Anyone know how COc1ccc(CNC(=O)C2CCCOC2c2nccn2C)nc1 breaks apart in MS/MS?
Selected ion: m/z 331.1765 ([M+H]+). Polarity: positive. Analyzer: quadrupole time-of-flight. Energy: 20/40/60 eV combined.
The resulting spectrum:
strong (>30%): 193.0973 [C10H13N2O2+] 331.1769 [C17H23N4O3+] 167.1182 [C9H15N2O+]
medium (5-30%): 122.0604 [C7H8NO+] 121.0764 [C7H9N2+] 111.0453 [C6H7O2+] 147.0921 [C9H11N2+] 149.1075 [C9H13N2+] 165.0663 [C8H9N2O2+] 107.0607 [C6H7N2+] 122.0837 [C7H10N2+] 95.0609 [C5H7N2+] 109.0401 [C5H5N2O+] 120.0686 [C7H8N2+] 175.0871 [C10H11N2O+]
weak (<5%): 133.0761 [C8H9N2+]
CCS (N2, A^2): 177.1
